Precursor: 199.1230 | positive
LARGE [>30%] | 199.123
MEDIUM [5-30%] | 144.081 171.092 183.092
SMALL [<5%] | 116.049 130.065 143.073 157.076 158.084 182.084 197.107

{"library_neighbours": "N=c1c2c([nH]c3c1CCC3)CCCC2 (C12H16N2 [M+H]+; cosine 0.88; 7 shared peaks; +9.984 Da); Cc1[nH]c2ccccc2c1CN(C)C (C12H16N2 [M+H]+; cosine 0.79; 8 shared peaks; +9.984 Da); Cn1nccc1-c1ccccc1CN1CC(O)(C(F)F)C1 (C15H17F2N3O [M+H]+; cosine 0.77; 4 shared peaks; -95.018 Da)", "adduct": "[M+H]+", "formula": "C13H14N2", "class": "Quinolines and derivatives / Benzoquinolines", "groups": "benzene ring, pyridine", "smiles": "Nc1c2c(nc3ccccc13)CCCC2", "name": "Tacrine", "instrument": "Orbitrap ID-X, MSn scans merged into one pseudo-MS2", "collision_energy": "NCE 20/40/60/75 merged"}
